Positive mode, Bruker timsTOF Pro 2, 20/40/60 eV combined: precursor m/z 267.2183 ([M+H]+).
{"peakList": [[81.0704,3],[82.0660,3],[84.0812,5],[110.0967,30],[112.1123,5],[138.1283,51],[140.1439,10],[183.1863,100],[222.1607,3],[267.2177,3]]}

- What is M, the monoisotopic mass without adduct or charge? 266.2107
- Based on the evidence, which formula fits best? C14H26N4O
- Fragmentation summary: 222.1607 C12H20N3O+, 183.1863 C11H23N2+, 140.1439 C9H18N+, 138.1283 C9H16N+, 112.1123 C7H14N+, 110.0967 C7H12N+, 84.0812 C5H10N+
- What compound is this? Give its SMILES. Cc1nnc(C(C)N2CCC(CCN(C)C)CC2)o1
